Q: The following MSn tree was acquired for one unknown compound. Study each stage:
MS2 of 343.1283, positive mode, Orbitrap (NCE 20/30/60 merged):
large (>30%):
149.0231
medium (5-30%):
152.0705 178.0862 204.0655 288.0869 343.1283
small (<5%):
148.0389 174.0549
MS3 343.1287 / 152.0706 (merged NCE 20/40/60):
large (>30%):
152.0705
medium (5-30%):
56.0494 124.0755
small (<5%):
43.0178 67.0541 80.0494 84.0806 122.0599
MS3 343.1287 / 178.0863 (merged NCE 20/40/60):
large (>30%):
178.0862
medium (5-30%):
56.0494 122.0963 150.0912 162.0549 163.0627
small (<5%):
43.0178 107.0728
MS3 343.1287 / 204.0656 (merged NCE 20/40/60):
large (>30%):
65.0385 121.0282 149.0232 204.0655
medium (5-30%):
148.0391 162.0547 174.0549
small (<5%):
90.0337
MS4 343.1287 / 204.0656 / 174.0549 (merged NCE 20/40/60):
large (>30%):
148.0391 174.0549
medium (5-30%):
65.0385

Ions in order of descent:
C18H19N2O5+, minus C10H9NO3 gives C8H10NO2+
C18H19N2O5+, minus C8H7NO3 gives C10H12NO2+
C18H19N2O5+, minus C7H9NO2 gives C11H10NO3+, minus CH2O gives C10H8NO2+
{"adduct": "[M+H]+", "formula": "C18H18N2O5", "smiles": "Cc1cc(OC2CN(C(=O)c3ccc4c(c3)OCO4)C2)cc(=O)n1C"}
